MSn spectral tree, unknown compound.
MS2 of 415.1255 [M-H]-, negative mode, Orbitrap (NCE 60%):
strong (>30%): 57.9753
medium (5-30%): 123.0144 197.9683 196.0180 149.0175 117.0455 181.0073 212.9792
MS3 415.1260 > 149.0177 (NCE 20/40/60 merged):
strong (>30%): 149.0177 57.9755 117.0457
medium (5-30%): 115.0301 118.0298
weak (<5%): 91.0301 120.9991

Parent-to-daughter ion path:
C20H23N4O2S2- -(C13H18N2O2S)-> C7H5N2S-
FORMULA	C20H24N4O2S2
SMILES	NS(=O)(=O)c1ccc(NC(=S)N2CCN(CC=Cc3ccccc3)CC2)cc1
